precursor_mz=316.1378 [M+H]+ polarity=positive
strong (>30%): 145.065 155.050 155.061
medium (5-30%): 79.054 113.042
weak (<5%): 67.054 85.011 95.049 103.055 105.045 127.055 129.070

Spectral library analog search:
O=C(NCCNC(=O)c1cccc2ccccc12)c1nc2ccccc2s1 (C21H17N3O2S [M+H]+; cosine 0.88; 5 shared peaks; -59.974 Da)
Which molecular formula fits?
C18H21NO2S
Assigned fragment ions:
155.050 C11H7O+; 113.042 C6H9S+; 85.011 C4H5S+; 79.054 C6H7+
Which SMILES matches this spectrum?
c1(C(=O)NCC2(OC)CCSCC2)cccc2ccccc12
Proposed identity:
N-((4-methoxytetrahydro-2H-thiopyran-4-yl)methyl)-1-naphthamide
MS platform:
Orbitrap ID-X
Collision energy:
NCE 60
